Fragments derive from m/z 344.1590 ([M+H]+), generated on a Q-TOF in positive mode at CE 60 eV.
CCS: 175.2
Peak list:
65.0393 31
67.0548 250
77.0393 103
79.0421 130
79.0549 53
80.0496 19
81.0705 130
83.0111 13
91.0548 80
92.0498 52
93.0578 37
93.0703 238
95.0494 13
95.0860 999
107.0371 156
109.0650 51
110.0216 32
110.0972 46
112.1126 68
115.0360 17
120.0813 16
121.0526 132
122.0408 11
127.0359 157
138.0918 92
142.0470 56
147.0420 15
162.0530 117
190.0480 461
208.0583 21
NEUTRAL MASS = 343.1508
CANDIDATE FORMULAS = C14H25F3NO3P (-2.0 ppm), C16H20F3N3O2 (+2.8 ppm), C15H31Cl2NOS (+4.0 ppm); 52 CHNOPSFCl formulas within 10 ppm
FORMULA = C16H20F3N3O2
NAME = rac-(3aR,6aR)-N-{[6-(2,2,2-trifluoroethoxy)pyridin-2-yl]methyl}-octahydrocyclopenta[b]pyrrole-1-carboxamide
SMILES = O=C(NCc1cccc(OCC(F)(F)F)n1)N1CCC2CCCC21
